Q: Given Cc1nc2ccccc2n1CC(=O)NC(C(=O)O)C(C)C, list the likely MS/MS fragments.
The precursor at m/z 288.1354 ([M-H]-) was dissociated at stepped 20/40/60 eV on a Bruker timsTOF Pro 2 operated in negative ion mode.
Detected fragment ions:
below 5%: [143.061 [C9H7N2-]]
5-30%: [244.145 [C14H18N3O-], 171.056 [C10H7N2O-]]
above 30% of base peak: [116.071 [C5H10NO2-], 288.135 [C15H18N3O3-], 145.077 [C9H9N2-], 130.053 [C8H6N2-], 131.061 [C8H7N2-]]
Collision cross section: 173.6
